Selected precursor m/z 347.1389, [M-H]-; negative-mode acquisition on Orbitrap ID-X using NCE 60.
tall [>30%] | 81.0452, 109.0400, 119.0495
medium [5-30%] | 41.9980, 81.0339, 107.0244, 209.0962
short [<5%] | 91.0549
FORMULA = C21H20N2O3
SMILES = Cc1ccc(C(O)(C(=O)NN=Cc2ccco2)c2ccc(C)cc2)cc1
